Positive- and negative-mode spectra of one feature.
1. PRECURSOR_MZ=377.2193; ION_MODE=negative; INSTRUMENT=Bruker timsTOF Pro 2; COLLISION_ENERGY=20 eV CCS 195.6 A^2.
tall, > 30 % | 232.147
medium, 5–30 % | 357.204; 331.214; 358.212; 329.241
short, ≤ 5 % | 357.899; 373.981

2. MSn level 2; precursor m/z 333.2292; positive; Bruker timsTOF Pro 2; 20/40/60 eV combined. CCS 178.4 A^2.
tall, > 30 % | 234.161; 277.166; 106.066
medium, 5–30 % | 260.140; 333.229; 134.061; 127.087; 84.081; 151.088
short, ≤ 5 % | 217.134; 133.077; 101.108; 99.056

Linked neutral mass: 332.2211 from 377.2193 as [M+HCOO]-, 332.2219 from 333.2292 as [M+H]+
1. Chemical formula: C18H28N4O2
2. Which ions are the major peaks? from the [M+H]+ precursor, 277.166 C14H21N4O2+, 260.140 C14H18N3O2+, 234.161 C13H20N3O+, 134.061 C8H8NO+, 106.066 C7H8N+
3. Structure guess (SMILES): CC(C)(C)NC(=O)N1CCC(NC(=O)CCc2ccncc2)CC1
